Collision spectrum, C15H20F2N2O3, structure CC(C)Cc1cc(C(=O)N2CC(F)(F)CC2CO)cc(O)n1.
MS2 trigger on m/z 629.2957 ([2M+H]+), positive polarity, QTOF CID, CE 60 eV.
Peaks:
94.028 2 C5H4NO+
150.091 2 C9H12NO+
178.087 20
315.151 100 C15H21F2N2O3+
CCS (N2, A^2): 251.3
